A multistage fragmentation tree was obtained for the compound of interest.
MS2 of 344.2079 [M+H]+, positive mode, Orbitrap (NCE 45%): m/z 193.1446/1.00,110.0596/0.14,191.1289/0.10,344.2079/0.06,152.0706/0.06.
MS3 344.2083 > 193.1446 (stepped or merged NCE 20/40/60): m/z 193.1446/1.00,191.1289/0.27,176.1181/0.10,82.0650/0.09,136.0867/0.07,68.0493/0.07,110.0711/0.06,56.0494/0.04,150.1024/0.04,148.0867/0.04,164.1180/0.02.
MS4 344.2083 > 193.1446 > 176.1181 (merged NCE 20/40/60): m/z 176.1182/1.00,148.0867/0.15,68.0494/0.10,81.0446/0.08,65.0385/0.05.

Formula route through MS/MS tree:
C18H26N5O2+ -(C8H9NO2)-> C10H17N4+ -(H3N)-> C10H14N3+
{"formula": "C18H25N5O2", "smiles": "Cc1noc(C)c1CCC(=O)N1CCC(c2nc(C3CC3)n[nH]2)CC1", "name": "1-[4-(5-CYCLOPROPYL-4H-1,2,4-TRIAZOL-3-YL)PIPERIDIN-1-YL]-3-(3,5-DIMETHYL-1,2-OXAZOL-4-YL)PROPAN-1-ONE"}
